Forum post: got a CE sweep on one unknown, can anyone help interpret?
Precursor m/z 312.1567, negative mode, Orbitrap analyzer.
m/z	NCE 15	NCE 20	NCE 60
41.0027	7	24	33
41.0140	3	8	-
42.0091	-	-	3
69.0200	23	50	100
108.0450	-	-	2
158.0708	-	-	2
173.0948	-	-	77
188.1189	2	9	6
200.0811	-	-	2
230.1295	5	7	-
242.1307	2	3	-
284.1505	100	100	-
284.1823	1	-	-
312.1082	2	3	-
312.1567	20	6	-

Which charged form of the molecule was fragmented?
[M-H]-
Key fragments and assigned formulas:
69.0200 CHN4-, 41.0027 C2HO-
Elemental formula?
C15H19N7O
Molecular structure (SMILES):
CC(C)c1nc2cc(NC(=O)CCn3cnnn3)ccc2n1C
